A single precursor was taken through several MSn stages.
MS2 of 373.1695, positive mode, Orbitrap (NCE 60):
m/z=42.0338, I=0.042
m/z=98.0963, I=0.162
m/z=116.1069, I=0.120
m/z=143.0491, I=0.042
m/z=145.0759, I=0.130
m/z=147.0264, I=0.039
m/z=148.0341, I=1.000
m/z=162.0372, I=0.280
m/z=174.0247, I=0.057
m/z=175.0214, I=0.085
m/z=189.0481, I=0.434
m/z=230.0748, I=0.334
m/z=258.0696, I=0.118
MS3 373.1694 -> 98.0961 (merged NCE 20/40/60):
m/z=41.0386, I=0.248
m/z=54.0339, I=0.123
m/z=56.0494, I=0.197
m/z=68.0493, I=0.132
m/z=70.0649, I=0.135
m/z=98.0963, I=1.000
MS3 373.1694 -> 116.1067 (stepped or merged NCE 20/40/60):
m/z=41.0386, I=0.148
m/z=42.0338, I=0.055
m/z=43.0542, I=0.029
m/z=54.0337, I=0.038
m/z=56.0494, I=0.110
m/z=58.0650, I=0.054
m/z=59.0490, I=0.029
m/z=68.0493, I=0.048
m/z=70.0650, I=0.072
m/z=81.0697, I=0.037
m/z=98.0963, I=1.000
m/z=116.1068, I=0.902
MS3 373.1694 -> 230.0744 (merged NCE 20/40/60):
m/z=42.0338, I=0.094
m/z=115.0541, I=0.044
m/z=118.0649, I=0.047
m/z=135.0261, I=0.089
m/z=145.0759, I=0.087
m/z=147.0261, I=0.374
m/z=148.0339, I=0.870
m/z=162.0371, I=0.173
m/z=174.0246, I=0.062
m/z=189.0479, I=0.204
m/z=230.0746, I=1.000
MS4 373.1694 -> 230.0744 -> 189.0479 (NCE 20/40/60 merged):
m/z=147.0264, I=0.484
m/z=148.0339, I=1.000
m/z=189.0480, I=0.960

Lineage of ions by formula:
C19H25N4O2S+ -(C13H13N3O2S)-> C6H12N+
C19H25N4O2S+ -(C13H11N3OS)-> C6H14NO+
C19H25N4O2S+ -(C7H13NO2)-> C12H12N3S+ -(C2H3N)-> C10H9N2S+
Adduct: [M+H]+
Formula: C19H24N4O2S
Smiles: Cc1cccc(C(c2sc3nc(C)nn3c2O)N2CC(C)OC(C)C2)c1
